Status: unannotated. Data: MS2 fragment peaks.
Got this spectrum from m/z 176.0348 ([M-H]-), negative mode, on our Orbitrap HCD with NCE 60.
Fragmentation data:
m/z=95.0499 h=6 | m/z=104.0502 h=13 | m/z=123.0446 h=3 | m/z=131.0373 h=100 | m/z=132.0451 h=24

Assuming [M-H]-, subtracting the adduct gives 176.0348 + 1.0073 = 177.0421 Da for the neutral.
Considering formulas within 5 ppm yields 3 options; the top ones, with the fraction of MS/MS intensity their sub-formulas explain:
C7H9F2NS -1.7 ppm, 9%
C4H8ClN5O +1.9 ppm, 0%
C9H7NO3 -2.9 ppm, 94%
Peak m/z 131.0373 is consistent with C8H5NO-, a subformula of C9H7NO3 but not of C7H9F2NS.
Top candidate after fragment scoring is C9H7NO3 at -2.9 ppm with RDBE 7.
Major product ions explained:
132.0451 C8H6NO-, loss of carbon dioxide (CO2)
131.0373 C8H5NO-, loss of CHO2
104.0502 C7H6N-, loss of C2O3
Give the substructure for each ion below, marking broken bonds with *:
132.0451 *c1c[nH]c2cc(O)ccc12
131.0373 *c1c[nH]c2cc(O)ccc12
Structure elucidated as O=C(O)c1c[nH]c2cc(O)ccc12; its formula is C9H7NO3.
